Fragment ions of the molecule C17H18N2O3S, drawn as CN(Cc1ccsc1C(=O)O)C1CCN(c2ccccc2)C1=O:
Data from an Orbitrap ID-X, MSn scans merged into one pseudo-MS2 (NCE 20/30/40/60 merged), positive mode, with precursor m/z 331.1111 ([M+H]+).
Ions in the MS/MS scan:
+++ (>30%): 85.0104,125.0054,141.0003,154.0320,160.0756,331.1110. ++ (5-30%): 44.9793,198.0582.
